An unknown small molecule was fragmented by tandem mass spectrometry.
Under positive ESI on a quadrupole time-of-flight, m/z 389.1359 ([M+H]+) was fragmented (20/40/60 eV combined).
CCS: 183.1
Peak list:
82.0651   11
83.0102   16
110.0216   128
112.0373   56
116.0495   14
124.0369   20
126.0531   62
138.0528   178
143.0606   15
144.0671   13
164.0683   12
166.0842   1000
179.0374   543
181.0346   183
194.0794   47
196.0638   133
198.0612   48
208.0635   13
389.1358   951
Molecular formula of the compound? C17H20ClF3N4O. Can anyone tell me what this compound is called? N-[(7-chloro-1-methyl-1H-1,3-benzodiazol-2-yl)methyl]-1-(2,2,2-trifluoroethyl)piperidine-3-carboxamide. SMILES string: n1c(CNC(=O)C2CCCN(CC(F)(F)F)C2)n(C)c2c(Cl)cccc12.
